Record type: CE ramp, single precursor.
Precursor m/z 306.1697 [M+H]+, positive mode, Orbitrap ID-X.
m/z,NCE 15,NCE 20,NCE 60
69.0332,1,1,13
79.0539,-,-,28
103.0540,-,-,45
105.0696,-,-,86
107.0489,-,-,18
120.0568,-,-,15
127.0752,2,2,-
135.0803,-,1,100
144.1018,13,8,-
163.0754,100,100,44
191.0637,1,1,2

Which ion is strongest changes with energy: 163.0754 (C10H11O2+) at the low end, 135.0803 (C9H11O+) at the high end.
FRAGMENTS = 163.0754 C10H11O2+, 144.1018 C7H14NO2+, 135.0803 C9H11O+, 120.0568 C8H8O+, 107.0489 C7H7O+, 105.0696 C8H9+, 103.0540 C8H7+, 79.0539 C6H7+
FORMULA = C17H23NO4
SMILES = CCC1OCCC1C(=O)NC1CCOc2ccc(OC)cc21
NAME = (2RS,3SR)-2-ethyl-N-[(4S)-6-methoxy-3,4-dihydro-2H-1-benzopyran-4-yl]oxolane-3-carboxamide
